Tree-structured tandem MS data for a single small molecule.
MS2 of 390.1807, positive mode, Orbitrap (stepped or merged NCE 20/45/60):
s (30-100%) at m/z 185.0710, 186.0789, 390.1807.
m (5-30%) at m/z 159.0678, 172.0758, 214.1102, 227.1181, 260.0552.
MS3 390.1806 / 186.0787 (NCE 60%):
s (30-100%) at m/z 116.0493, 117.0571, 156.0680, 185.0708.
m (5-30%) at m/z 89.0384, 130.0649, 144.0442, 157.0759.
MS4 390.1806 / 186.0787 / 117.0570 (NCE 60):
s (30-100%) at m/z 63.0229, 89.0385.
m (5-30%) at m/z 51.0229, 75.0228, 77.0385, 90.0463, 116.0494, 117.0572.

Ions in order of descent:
C23H24N3O3+, minus C12H14NO2 gives C11H10N2O+, minus C3H3NO gives C8H7N+
adduct: [M+H]+
formula: C23H23N3O3
smiles: CC(=O)c1ccc(NC(=O)COc2cccc3ccc(N4CCCC4)nc23)cc1
